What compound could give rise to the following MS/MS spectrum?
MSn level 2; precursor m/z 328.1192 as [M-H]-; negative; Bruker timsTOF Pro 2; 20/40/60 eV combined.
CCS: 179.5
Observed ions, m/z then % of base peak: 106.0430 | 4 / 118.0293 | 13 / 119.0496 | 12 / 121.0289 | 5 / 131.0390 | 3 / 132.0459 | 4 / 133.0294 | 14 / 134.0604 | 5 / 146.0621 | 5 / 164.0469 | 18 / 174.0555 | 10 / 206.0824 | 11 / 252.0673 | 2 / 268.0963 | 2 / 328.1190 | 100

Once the [M-H]- adduct is accounted for, M = 328.1192 + 1.0073 = 329.1265 Da.
Formula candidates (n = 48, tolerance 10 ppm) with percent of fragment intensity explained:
C18H19NO5 +0.5 ppm, 100%
C11H19N7O3S -1.6 ppm, 100%
C13H20ClN5O3 +3.1 ppm, 100%
C12H20N5O4P +3.6 ppm, 100%
C11H17ClFN9 -4.5 ppm, 100%
Tie-break: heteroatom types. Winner C18H19NO5 (+0.5 ppm, RDBE 10); runner-up C11H19N7O3S needs more element kinds.
Consistent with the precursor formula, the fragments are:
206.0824 C11H12NO3-, loss of C7H6O2
174.0555 C10H8NO2-, loss of C8H10O3
164.0469 C9H8O3-, loss of C9H10NO2
146.0621 C9H8NO-, loss of C9H10O4
134.0604 C8H8NO-, loss of C10H10O4
133.0294 C8H5O2-, loss of C10H13NO3
121.0289 C7H5O2-, loss of C11H13NO3
119.0496 C8H7O-, loss of C10H11NO4
118.0293 C7H4NO-, loss of C11H14O4
Here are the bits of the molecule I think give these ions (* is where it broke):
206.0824 *CN(C)C(C(=O)OC)c1cccc(O)c1
164.0469 *C(C(=O)OC)c1cccc(O)c1
146.0621 *CN(C)C(*)c1cccc(O)c1
134.0604 *C(c1cccc(O)c1)N(*)C
It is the C18H19NO5 compound drawn as COC(=O)C(c1cccc(O)c1)N(C)Cc1cccc2c1OCO2.
